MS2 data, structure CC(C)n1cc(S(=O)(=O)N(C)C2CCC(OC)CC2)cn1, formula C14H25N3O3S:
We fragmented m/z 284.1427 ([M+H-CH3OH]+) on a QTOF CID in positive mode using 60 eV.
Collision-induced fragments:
big peaks, 30-100%: 130.992
mid-size peaks, 5-30%: 83.023 / 82.064 / 83.026 / 77.038 / 67.042 / 103.058 / 110.097 / 83.074 / 81.071 / 131.989 / 65.038
small peaks, 0-5%: 91.052 / 132.984 / 152.064 / 67.028
